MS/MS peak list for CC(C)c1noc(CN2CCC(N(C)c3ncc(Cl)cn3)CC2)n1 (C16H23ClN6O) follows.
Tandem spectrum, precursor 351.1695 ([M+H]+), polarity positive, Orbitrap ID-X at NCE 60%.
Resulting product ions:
<peaks>
MZ=44.0492 | y=21 | assignment=C2H6N+
MZ=55.0288 | y=23 | assignment=C2H3N2+
MZ=68.0491 | y=9 | assignment=C4H6N+
MZ=70.0648 | y=6 | assignment=C4H8N+
MZ=84.0804 | y=7 | assignment=C5H10N+
MZ=96.0804 | y=84 | assignment=C6H10N+
MZ=142.0162 | y=9 | assignment=C5H5ClN3+
MZ=144.0441 | y=28
MZ=181.0403 | y=9
MZ=196.0636 | y=100 | assignment=C9H11ClN3+
</peaks>
